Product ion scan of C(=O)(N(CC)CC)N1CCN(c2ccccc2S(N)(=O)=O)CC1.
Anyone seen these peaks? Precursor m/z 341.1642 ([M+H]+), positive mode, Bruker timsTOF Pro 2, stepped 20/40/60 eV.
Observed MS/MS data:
'72.045','337'|'100.076','999'|'175.076','35'|'225.070','181'|'268.075','149'|'341.165','347'.
Ion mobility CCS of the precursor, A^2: 175.1
